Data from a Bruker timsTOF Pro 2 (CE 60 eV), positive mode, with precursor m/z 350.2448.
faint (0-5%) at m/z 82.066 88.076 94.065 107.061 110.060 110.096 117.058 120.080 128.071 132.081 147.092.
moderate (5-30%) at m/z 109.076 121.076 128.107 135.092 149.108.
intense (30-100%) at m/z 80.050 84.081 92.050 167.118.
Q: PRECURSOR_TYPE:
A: [M+H]+
Q: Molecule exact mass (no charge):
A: 349.2365
Q: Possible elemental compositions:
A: C19H31N3O3 (+2.8 ppm), C16H35N3O3S (-6.8 ppm), C16H33ClFN5 (-9.5 ppm); 17 CHNOPSFCl formulas within 10 ppm
Q: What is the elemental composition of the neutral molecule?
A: C19H31N3O3
Q: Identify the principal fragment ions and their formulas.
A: 167.118 C9H15N2O+; 149.108 C9H13N2+; 135.092 C8H11N2+; 128.107 C7H14NO+; 121.076 C7H9N2+; 92.050 C6H6N+; 84.081 C5H10N+; 80.050 C5H6N+
Q: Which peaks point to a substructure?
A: 84.081 = tetrahydropyridinium (piperidine type)
Q: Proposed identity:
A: tert-butyl 4-[(3-hydroxypropyl)[(pyridin-2-yl)methyl]amino]piperidine-1-carboxylate
Q: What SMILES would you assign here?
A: CC(C)(C)OC(=O)N1CCC(N(CCCO)Cc2ccccn2)CC1
